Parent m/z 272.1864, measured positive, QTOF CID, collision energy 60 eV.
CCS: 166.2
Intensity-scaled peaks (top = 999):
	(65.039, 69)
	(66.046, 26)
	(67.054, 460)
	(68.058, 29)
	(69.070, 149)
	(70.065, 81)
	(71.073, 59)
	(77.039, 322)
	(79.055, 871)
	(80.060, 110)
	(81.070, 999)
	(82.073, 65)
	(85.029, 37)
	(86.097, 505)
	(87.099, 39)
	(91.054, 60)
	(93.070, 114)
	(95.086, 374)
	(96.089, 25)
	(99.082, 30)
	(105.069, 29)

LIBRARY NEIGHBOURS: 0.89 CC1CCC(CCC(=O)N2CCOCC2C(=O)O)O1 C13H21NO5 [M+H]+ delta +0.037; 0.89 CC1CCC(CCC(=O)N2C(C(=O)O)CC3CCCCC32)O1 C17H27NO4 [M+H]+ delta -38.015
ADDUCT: [M+H]+
FORMULA: C14H25NO4
GROUPS: carboxylic acid, amide
SMILES: CC1CCC(CCC(=O)NC(C(=O)O)C(C)(C)C)O1
